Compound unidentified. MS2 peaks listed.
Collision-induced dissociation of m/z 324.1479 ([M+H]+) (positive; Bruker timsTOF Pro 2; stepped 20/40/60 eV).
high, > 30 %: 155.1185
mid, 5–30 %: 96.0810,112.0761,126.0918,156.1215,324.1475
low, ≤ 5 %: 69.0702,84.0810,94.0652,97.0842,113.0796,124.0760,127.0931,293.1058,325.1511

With [M+H]+ as the ion type, we get M = 324.1479 - 1.0073 = 323.1406.
Taking C16H22ClN3O2 from the 35 candidates at 10 ppm (+1.8 ppm error, RDBE 7).
So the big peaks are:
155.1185 C8H15N2O+, loss of C8H8ClNO
126.0918 C7H12NO+, loss of C9H11ClN2O
124.0760 C7H10NO+, loss of C9H13ClN2O
112.0761 C6H10NO+, loss of C10H13ClN2O
96.0810 C6H10N+, loss of C10H13ClN2O2
Compound: 1-{2-[(3-chlorophenyl)carbamoyl]ethyl}-N-methylpiperidine-4-carboxamide. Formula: C16H22ClN3O2. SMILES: C(CN1CCC(C(=O)NC)CC1)C(=O)Nc1cccc(Cl)c1.
